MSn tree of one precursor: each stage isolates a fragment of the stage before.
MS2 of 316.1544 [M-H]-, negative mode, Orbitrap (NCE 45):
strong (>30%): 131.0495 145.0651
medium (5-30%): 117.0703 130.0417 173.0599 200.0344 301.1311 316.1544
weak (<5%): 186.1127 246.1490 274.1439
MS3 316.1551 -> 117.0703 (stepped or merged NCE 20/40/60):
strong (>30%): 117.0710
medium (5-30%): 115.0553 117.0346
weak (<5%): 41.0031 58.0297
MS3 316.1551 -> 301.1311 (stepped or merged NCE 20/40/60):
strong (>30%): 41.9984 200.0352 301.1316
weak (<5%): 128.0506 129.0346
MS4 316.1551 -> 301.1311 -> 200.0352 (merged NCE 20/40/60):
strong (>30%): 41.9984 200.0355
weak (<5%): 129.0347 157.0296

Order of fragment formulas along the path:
C18H22NO4- -(C9H13NO4)-> C9H9-
C18H22NO4- -(CH3)-> C17H19NO4- -(C6H13O)-> C11H6NO3-
formula	C18H23NO4
smiles	CC(=O)C1=C(O)C(=O)N(CCCOC(C)C)C1c1ccccc1
name	4-acetyl-3-hydroxy-1-(3-isopropoxypropyl)-5-phenyl-1,5-dihydro-2H-pyrrol-2-one
